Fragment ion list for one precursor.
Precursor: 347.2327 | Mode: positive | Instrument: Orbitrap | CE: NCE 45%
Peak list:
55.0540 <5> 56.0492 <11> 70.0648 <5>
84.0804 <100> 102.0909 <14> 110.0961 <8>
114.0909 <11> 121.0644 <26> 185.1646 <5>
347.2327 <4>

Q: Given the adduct [M+H]+, what is the neutral mass? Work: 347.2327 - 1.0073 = 346.2254 Da.
With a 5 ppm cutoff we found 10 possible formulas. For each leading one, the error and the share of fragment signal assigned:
C20H30N2O3 -0.6 ppm, 100%
C14H31N6O2P +2.3 ppm, 100%
C13H30N8OS -2.6 ppm, 100%
Parsimony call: C20H30N2O3 (-0.6 ppm, RDBE 7) beats C14H31N6O2P, which covers the fragments equally but needs more heteroatom kinds.
Which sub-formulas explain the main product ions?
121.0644 C8H9O+, loss of C12H22N2O2; methoxybenzyl
114.0909 C6H12NO+, loss of C14H19NO2
102.0909 C5H12NO+, loss of C15H19NO2
84.0804 C5H10N+, loss of C15H21NO3; tetrahydropyridinium (piperidine type)
56.0492 C3H6N+, loss of C17H25NO3
Our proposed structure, COc1ccc(CCC(=O)N2CCC(N3CCC(OC)C3)CC2)cc1, matches the formula C20H30N2O3.
